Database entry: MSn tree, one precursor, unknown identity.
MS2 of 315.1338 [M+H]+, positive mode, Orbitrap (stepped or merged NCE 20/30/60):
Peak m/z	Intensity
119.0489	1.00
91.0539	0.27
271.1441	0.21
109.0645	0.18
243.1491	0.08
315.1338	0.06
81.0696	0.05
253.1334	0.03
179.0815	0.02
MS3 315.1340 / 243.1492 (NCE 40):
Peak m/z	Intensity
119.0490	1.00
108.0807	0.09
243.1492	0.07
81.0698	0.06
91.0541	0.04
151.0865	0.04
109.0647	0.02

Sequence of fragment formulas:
C17H19N2O4+, minus C2O3 gives C15H19N2O+
Question: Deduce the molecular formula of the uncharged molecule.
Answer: C17H18N2O4
Question: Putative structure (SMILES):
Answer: Cc1ccc(C(=O)N2CCC(c3ocnc3C(=O)O)CC2)cc1
